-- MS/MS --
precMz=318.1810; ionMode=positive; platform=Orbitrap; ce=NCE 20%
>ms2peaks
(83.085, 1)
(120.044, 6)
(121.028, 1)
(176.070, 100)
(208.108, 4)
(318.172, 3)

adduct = [M+H]+
neutral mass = 317.1739
precursor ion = C17H24N3O3+
fragments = 208.108 C10H14N3O2+, 176.070 C10H10NO2+, 120.044 C7H6NO+
formula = C17H23N3O3
groups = amide; benzene ring
smiles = CCC(=O)Nc1ccc(C(=O)NNC(=O)C2CCCCC2)cc1
